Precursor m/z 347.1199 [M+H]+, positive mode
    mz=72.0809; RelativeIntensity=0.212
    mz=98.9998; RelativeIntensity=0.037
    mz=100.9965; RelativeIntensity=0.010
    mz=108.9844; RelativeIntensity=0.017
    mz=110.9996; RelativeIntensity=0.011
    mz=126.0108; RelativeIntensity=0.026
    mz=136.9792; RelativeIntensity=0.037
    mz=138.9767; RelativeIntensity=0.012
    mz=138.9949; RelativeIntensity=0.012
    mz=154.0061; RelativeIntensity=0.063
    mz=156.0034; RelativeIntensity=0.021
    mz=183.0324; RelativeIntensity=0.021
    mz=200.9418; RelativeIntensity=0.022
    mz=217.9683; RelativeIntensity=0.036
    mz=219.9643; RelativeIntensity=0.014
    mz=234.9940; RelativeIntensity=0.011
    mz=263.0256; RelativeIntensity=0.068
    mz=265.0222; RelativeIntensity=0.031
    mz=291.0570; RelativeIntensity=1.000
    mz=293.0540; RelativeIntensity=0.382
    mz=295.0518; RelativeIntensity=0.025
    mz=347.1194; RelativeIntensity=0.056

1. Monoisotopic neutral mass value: 346.1118
2. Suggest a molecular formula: C15H23ClN2O3S
3. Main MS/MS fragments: 291.0570 C11H16ClN2O3S+; 263.0256 C9H12ClN2O3S+; 72.0809 C4H10N+
4. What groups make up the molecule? amide, sulfonamide, benzene ring, aryl chloride
5. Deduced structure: S(=O)(=O)(c1cc(C(=O)NC(C)(C)C)ccc1Cl)N(CC)CC
6. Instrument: Bruker timsTOF Pro 2
7. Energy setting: stepped 20/40/60 eV
8. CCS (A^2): 183.8
